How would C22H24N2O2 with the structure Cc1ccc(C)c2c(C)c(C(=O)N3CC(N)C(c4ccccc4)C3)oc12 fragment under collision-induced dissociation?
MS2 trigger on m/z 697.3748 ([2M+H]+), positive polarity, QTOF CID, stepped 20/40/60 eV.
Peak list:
m/z | Abund | annotation
146.0968 | 31 | C10H12N+
187.0761 | 621 | C12H11O2+
189.1032 | 61 | C11H13N2O+
332.1648 | 32 | C22H22NO2+
349.1911 | 999 | C22H25N2O2+
CCS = 267.9
